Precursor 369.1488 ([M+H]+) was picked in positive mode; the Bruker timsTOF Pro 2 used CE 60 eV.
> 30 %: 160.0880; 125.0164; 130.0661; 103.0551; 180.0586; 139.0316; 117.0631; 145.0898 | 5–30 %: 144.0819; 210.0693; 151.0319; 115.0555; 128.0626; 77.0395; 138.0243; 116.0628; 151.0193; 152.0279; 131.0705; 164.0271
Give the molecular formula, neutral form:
C20H21ClN4O
Annotated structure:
Cn1c(CN2CCOC(c3ccc(Cl)cc3)C2)nnc1-c1ccccc1
